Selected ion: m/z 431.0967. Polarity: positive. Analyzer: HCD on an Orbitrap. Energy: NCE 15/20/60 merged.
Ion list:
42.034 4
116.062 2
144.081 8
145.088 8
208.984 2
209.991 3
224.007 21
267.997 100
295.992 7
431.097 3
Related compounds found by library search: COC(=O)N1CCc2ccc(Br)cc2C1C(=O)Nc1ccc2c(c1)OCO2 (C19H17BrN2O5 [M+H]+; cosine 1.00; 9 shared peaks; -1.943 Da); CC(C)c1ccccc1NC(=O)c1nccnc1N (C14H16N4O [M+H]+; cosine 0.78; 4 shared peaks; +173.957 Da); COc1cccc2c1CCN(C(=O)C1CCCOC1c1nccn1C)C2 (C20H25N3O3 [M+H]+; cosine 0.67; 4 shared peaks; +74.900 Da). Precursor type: [M+H]+. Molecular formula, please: C21H23BrN2O3. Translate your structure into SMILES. COC(=O)N1CCc2ccc(Br)cc2C1C(=O)Nc1c(C)cc(C)cc1C.
